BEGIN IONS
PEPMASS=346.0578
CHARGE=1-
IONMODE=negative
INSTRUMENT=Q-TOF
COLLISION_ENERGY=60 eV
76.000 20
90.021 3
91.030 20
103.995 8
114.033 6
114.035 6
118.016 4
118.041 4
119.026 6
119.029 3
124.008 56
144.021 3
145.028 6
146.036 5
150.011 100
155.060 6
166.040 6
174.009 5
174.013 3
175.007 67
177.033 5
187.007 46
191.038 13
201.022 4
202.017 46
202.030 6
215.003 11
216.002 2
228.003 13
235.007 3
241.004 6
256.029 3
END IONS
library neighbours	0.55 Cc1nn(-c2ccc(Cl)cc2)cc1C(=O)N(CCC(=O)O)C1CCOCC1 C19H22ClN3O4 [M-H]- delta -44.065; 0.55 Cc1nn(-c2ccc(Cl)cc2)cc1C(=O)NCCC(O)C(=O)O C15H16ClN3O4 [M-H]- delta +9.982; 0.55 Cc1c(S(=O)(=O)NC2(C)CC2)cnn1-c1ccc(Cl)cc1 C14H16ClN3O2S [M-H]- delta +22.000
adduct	[M-H]-
formula	C14H13ClF3N3O2
fragments	202.017 C10H5ClN3-; 191.038 C10H8ClN2-; 187.007 C10H4ClN2-; 175.007 C9H4ClN2-; 146.036 C7H4N3O-; 103.995 C3F2NO-; 91.030 C5H3N2-; 76.000 C2F2N-
name	1-(4-chlorophenyl)-3-methyl-N-[(2R)-1,1,1-trifluoro-3-hydroxypropan-2-yl]-1H-pyrazole-4-carboxamide
smiles	Cc1nn(-c2ccc(Cl)cc2)cc1C(=O)NC(CO)C(F)(F)F
